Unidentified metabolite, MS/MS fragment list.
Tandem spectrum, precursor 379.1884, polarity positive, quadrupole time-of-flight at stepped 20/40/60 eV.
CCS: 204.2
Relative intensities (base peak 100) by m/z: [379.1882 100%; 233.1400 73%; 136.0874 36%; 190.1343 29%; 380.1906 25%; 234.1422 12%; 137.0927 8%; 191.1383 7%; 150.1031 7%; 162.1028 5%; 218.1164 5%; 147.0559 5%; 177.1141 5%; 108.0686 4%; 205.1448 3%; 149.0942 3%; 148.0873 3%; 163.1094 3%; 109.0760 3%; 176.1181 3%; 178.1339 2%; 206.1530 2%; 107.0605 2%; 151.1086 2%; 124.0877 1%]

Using [M+H]+, the arithmetic 379.1884 - 1.0073 gives 378.1811 Da for M.
Of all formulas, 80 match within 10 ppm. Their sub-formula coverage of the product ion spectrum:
C17H23FN6O3 -1.2 ppm, 90%
C20H22N6O2 +1.8 ppm, 90%
C18H27N4O3P -2.5 ppm, 90%
Equal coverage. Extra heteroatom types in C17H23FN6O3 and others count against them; C20H22N6O2 stands (+1.8 ppm, RDBE 13).
Assigned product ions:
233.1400 C12H17N4O+, loss of C8H6N2O
190.1343 C11H16N3+, loss of C9H7N3O2
162.1028 C9H12N3+, loss of C11H11N3O2
150.1031 C8H12N3+, loss of C12H11N3O2
136.0874 C7H10N3+, loss of C13H13N3O2
Hence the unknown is CCc1cc(N2CCC(NC(=O)c3cc(-c4cccnc4)on3)CC2)ncn1, corresponding to C20H22N6O2.
